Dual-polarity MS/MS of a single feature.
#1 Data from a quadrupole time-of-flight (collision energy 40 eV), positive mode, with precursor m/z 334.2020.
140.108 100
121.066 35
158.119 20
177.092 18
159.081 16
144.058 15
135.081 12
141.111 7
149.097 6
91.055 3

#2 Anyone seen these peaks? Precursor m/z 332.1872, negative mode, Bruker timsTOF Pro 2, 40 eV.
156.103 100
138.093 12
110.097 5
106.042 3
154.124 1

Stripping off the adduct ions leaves 333.1947 from 334.2020 as [M+H]+, 333.1945 from 332.1872 as [M-H]-.
1. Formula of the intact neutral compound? C19H27NO4
2. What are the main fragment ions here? from the [M-H]- precursor, 156.103 C8H14NO2-; 138.093 C8H12NO-; 110.097 C7H12N-
3. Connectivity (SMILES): COc1ccc(CCCC(=O)N2CCCCC2CCC(=O)O)cc1
